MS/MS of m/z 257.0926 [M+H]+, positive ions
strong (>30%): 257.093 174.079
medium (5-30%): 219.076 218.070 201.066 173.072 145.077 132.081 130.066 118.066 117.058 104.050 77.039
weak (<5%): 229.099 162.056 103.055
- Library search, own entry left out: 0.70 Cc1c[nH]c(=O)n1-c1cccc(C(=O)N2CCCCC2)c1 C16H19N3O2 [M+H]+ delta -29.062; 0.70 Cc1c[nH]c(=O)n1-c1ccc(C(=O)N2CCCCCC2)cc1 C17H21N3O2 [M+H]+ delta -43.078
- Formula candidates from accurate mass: C14H12N2O3 (+2.1 ppm), C9H13ClN6O (+5.4 ppm), C6H17ClN6OS (-7.7 ppm); 26 CHNOPSFCl formulas within 10 ppm
- Formula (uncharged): C14H12N2O3
- Fragment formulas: 219.076 C11H11N2O3+; 201.066 C11H9N2O2+; 174.079 C10H10N2O+; 173.072 C10H9N2O+; 145.077 C9H9N2+
- Substructure-indicative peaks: 77.039 = phenyl
- Candidate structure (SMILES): C#CCOC(=O)c1ccc(-n2c(C)c[nH]c2=O)cc1
- Instrument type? Bruker timsTOF Pro 2
- Energy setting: stepped 20/40/60 eV
- CCS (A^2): 163.5
